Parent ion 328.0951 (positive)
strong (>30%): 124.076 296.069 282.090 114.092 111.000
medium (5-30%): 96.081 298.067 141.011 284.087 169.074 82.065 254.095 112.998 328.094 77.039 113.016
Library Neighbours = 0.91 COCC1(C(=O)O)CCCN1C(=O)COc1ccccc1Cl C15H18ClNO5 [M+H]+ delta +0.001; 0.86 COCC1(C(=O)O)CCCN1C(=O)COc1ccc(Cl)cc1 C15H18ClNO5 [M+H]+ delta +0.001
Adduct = [M+H]+
Candidate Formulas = C10H15F2N3O7 (+0.1 ppm), C15H18ClNO5 (+1.4 ppm), C9H16F2N5O4P (-9.1 ppm); 68 CHNOPSFCl formulas within 10 ppm
Formula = C15H18ClNO5
Fragments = 296.069 C14H15ClNO4+, 282.090 C14H17ClNO3+, 124.076 C7H10NO+
Neutral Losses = CH4O (methanol) to 296.069, CH2O2 (formic acid (or H2O + CO)) to 282.090
Smiles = C(Oc1cccc(Cl)c1)C(=O)N1CCCC1(COC)C(=O)O
Instrument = Bruker timsTOF Pro 2
Collision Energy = 20/40/60 eV combined
Ccs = 170.7
